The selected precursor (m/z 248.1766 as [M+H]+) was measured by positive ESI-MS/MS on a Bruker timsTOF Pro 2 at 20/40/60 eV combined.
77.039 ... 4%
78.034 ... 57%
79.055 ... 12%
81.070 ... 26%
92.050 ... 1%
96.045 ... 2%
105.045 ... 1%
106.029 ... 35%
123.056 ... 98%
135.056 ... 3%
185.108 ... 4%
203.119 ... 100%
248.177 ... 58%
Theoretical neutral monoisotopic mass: 247.1685. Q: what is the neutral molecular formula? C14H21N3O. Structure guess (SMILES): CN(C)C1(CNC(=O)c2ccccn2)CCCC1.
